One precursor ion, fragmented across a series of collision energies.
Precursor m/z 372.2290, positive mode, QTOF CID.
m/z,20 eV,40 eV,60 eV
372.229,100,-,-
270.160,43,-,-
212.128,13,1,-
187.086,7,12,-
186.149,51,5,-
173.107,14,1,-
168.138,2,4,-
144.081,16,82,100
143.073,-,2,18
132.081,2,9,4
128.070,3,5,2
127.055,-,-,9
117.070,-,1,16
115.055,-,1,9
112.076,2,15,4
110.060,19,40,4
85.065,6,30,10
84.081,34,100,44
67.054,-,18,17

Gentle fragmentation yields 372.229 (C21H30N3O3+) as the main ion, while stronger fragmentation makes 144.081 (C10H10N+) the main ion.
Adduct	[M+H]+
Formula	C21H29N3O3
Name	N-[2-(1H-indol-3-yl)ethyl]-4-[(oxolan-2-yl)methoxy]piperidine-1-carboxamide
Smiles	O=C(NCCc1c[nH]c2ccccc12)N1CCC(OCC2CCCO2)CC1
